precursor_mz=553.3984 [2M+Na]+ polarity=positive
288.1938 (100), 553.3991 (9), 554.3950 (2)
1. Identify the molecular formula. C16H27NO2
2. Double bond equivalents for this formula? 4
3. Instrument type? Bruker timsTOF Pro 2
4. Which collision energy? 20 eV
5. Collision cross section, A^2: 240.0
